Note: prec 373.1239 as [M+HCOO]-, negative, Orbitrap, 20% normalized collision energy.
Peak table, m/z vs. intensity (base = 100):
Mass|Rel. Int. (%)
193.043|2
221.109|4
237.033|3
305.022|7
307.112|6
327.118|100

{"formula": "C15H21FN2O3S", "precursor_ion": "C16H22FN2O5S-", "name": "N-(2-fluorophenyl)-1-(propylsulfonyl)-4-piperidinecarboxamide", "smiles": "CCCS(=O)(=O)N1CCC(C(=O)Nc2ccccc2F)CC1"}
